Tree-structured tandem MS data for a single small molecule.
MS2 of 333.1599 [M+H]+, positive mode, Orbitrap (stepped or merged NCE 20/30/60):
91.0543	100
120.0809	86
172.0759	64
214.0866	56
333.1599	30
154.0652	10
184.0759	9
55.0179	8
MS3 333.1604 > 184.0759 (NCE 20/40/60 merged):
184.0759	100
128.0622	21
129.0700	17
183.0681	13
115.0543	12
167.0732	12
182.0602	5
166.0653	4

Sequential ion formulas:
C21H21N2O2+ -(C9H11NO)-> C12H10NO+
Question: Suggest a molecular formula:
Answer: C21H20N2O2
Question: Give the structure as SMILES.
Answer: CC(=O)Nc1cccc2ccc3c(c12)CN(Cc1ccccc1)CO3
